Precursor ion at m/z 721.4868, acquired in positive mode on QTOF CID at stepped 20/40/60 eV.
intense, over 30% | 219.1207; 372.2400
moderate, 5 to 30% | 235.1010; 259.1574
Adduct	[2M+Na]+
Neutral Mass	349.2478
Formula	C18H31N5O2
